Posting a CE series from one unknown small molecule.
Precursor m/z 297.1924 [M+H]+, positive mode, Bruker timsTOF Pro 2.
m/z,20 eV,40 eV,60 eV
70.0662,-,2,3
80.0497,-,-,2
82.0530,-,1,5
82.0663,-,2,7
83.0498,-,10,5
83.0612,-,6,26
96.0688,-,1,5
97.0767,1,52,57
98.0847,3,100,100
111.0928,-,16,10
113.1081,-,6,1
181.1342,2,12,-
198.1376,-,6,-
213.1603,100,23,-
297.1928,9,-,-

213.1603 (C11H21N2O2+) dominates at low energy and 98.0847 (C5H10N2+) at high energy.
Annotate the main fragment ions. 213.1603 C11H21N2O2+; 181.1342 C10H17N2O+; 111.0928 C6H11N2+; 98.0847 C5H10N2+; 97.0767 C5H9N2+; 83.0612 C4H7N2+
Which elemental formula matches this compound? C14H24N4O3
Candidate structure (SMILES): COC1(CN2CCN(C)C(c3nc(C)no3)C2)CCOC1
Identified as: 4-[(3-methoxyoxolan-3-yl)methyl]-1-methyl-2-(3-methyl-1,2,4-oxadiazol-5-yl)piperazine
